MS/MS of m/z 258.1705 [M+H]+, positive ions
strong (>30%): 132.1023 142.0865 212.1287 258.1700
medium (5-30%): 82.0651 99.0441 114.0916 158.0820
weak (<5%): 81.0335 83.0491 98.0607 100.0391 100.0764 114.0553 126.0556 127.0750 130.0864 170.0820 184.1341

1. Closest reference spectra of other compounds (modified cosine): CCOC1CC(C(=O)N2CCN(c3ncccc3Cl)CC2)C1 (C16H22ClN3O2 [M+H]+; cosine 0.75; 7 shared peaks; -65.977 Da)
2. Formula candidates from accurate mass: C13H23NO4 (+2.0 ppm), C14H19N5 (-3.2 ppm), C14H24FNS (+7.3 ppm), C11H20FN5O (-7.6 ppm)
3. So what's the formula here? C13H23NO4
4. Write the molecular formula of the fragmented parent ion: C13H24NO4+
5. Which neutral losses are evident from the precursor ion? C2H6O (ethanol) to 212.1287
6. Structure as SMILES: CCOC1CC(C(=O)N2CC(OC)CC2CO)C1
7. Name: [(2S,4R)-1-(3-ethoxycyclobutanecarbonyl)-4-methoxypyrrolidin-2-yl]methanol
8. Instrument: Bruker timsTOF Pro 2
9. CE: 20 eV
10. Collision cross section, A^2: 156.6
